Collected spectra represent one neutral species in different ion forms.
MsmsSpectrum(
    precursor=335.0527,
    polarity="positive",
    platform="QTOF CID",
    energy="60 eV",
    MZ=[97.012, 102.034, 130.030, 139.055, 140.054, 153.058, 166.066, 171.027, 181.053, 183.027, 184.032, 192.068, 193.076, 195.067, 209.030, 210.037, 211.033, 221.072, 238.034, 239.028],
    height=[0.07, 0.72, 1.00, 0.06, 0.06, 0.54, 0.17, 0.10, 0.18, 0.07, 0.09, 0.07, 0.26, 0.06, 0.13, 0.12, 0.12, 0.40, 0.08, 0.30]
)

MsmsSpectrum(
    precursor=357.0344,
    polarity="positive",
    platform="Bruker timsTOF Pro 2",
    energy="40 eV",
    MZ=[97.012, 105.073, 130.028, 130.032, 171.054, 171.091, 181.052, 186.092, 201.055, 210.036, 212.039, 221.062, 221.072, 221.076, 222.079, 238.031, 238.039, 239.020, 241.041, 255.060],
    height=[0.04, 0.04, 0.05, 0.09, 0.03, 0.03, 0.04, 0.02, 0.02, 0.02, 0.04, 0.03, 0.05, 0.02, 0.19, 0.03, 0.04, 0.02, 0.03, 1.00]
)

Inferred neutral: 334.0454 from 335.0527 as [M+H]+; 334.0452 from 357.0344 as [M+Na]+
1. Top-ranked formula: C15H14N2O3S2
2. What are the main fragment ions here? from the [M+Na]+ precursor, 255.060 C14H11N2OS+; 130.028 C8H4NO+
3. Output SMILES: CS(=O)(=O)CCn1nc(-c2cccs2)c2ccccc2c1=O
